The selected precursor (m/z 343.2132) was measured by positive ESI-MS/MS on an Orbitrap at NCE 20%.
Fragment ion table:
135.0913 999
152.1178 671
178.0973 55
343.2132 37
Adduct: [M+H]+
Provide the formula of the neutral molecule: C19H26N4O2
In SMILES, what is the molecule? CCCCOc1ccc(NC(=O)NCc2cc(C3CC3)n(C)n2)cc1
